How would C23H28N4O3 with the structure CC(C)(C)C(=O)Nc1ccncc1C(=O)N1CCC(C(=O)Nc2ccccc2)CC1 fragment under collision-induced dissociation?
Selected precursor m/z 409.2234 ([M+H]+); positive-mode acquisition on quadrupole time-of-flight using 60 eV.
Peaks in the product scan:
strong (>30%): 78.034 [C5H4N+] 84.081 [C5H10N+] 112.076 [C6H10NO+] 121.040 [C6H5N2O+] 205.098 [C11H13N2O2+]
medium (5-30%): 93.045 [C5H5N2+] 94.065 [C6H8N+] 122.024 123.056 [C6H7N2O+] 144.081 [C10H10N+] 146.085 [C9H10N2+] 161.108 [C10H13N2+] 190.074 [C10H10N2O2+]
weak (<5%): 131.061 [C8H7N2+] 145.078 [C9H9N2+] 175.050 [C9H7N2O2+]
CCS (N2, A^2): 200.1
